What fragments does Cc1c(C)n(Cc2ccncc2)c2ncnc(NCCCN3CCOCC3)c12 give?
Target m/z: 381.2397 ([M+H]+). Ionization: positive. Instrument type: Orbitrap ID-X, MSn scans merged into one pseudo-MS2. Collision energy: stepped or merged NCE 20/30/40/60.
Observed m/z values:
92.0494 (3), 93.0573 (4), 135.0552 (2), 144.0555 (2), 173.0822 (8), 174.0901 (5), 187.0978 (10), 201.1135 (43), 202.1213 (25), 253.1322 (2), 266.1401 (18), 294.1714 (100), 381.2392 (34)
